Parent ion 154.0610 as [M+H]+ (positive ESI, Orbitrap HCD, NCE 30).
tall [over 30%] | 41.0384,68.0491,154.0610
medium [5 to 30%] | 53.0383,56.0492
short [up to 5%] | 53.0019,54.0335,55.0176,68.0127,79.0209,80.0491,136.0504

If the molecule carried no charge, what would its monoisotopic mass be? 153.0538. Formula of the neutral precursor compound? C6H7N3O2. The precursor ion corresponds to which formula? C6H8N3O2+. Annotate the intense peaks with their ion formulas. 136.0504 C6H6N3O+, 41.0384 C3H5+. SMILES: C=CCn1cc(C(=O)O)nn1.
